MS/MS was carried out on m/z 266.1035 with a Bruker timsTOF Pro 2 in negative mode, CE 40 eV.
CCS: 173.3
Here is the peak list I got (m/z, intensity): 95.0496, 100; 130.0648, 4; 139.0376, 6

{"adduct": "[M-H]-", "neutral_mass": "267.1107", "candidate_formulas": "C13H17NO5 (+0.4 ppm), C7H18N5O4P (+4.3 ppm), C14H18FNOS (+5.5 ppm), C6H15ClFN9 (-5.7 ppm), C11H16F3NO3 (+9.5 ppm); 14 CHNOPSFCl formulas within 10 ppm", "formula": "C13H17NO5", "precursor_ion": "C13H16NO5-", "fragments": "130.0648 C9H8N-, 95.0496 C6H7O-", "rdbe": "6", "smiles": "Cc1cc(C)c(C(=O)N2CCOC(CC(=O)O)C2)o1"}
